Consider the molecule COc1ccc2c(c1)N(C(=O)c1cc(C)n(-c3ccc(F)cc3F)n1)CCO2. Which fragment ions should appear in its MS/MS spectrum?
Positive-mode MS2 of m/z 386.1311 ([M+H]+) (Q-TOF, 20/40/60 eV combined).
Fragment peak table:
mz,intensity
386.132,122
221.053,999
178.034,211
173.051,21
166.047,32
152.031,67
